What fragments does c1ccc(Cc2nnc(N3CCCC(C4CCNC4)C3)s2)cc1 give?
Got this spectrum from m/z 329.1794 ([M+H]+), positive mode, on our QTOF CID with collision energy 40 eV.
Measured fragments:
#Peak m/z;Rel. Int.
91.054;17.9
109.102;19.6
138.128;50.2
192.059;27.6
204.060;34.1
300.153;44.2
312.153;15.9
329.180;100.0
Collision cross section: 180.2
